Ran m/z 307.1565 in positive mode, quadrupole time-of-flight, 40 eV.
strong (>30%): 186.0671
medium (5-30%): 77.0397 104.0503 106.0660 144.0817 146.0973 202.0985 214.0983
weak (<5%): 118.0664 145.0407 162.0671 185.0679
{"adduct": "[M+H]+", "candidate_formulas": "C7H21ClF2N8O (-0.9 ppm), C17H23ClN2O (-2.2 ppm), C18H18N4O (+3.8 ppm), C13H24FN2O3P (-5.3 ppm), C11H15FN10 (+8.8 ppm); 27 CHNOPSFCl formulas within 10 ppm", "formula": "C18H18N4O", "precursor_ion": "C18H19N4O+", "groups": "aniline nitrogen, benzene ring, pyrrolidine, pyrimidine", "smiles": "O=c1[nH]c(NC2CCN(c3ccccc3)C2)nc2ccccc12"}
